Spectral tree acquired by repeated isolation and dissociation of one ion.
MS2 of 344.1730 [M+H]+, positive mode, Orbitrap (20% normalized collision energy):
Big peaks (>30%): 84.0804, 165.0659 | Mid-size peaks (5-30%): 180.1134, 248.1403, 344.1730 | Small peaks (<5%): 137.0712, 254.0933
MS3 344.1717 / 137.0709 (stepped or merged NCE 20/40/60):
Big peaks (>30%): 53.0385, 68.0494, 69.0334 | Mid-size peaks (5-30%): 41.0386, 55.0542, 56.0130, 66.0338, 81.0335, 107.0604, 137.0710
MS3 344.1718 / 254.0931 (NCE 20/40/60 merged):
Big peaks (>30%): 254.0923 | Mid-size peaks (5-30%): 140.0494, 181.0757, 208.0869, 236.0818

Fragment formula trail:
C17H22N5O3+, minus C10H13N3O2 gives C7H9N2O+
- Give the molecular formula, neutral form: C17H21N5O3
- SMILES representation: Cc1ncn(CC(=O)N2CCCC(Oc3ncccn3)C2)c(=O)c1C
